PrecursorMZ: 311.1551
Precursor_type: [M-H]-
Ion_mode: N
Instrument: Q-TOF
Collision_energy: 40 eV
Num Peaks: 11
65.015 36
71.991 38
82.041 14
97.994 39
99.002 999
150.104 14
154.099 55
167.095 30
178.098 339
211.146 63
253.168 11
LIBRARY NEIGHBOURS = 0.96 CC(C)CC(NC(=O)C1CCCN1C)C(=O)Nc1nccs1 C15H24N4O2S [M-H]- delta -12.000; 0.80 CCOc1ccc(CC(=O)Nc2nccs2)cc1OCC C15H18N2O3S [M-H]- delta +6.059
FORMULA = C14H24N4O2S
SMILES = CC(C)CC(NC(=O)C(C)N(C)C)C(=O)Nc1nccs1
